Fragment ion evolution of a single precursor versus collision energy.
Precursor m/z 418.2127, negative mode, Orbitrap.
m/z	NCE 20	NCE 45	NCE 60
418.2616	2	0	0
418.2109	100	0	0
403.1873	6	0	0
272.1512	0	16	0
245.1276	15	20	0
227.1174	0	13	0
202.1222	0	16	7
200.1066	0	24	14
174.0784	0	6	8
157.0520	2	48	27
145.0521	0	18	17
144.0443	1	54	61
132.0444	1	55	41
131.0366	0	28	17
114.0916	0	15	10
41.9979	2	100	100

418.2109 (C25H28N3O3-) dominates at low energy and 41.9979 (CNO-) at high energy.
ADDUCT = [M-H]-
FRAGMENTS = 272.1512 C16H20N2O2-; 245.1276 C14H17N2O2-; 227.1174 C14H15N2O-; 202.1222 C13H16NO-; 200.1066 C13H14NO-; 157.0520 C10H7NO-; 145.0521 C9H7NO-; 144.0443 C9H6NO-
FORMULA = C25H29N3O3
CLASS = Organic acids and derivatives > Carboxylic acids and derivatives
SMILES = COc1ccc2[nH]cc(CCNC(=O)C(CC(C)C)N3Cc4ccccc4C3=O)c2c1
NAME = EiM08-27871
